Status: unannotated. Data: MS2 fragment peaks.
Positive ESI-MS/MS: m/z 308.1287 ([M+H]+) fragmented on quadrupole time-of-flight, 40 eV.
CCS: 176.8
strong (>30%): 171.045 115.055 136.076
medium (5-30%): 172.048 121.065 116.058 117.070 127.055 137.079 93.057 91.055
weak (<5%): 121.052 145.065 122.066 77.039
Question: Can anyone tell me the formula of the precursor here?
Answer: C19H18NO3+
Question: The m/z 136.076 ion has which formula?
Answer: C8H10NO+
Question: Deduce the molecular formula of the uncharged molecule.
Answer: C19H17NO3
Question: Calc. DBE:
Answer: 12
Question: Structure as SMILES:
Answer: COc1ccc(NC(=O)c2ccc(-c3ccccc3)o2)c(C)c1
